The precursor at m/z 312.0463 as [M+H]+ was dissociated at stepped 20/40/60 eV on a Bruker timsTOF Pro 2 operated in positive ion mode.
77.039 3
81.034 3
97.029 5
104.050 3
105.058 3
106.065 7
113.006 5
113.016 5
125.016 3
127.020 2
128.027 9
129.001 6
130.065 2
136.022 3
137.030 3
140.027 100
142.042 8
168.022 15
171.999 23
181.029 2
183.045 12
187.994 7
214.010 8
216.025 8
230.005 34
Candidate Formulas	C14H14ClNO3S (+2.4 ppm), C11H13Cl2F2N3O (-4.3 ppm), C11H12ClF2NO5 (+5.8 ppm), C7H15ClFNO9 (-9.4 ppm); 75 CHNOPSFCl formulas within 10 ppm
Formula	C14H14ClNO3S
Smiles	c1(S(=O)CC(=O)Nc2ccc(Cl)cc2C)ccoc1C
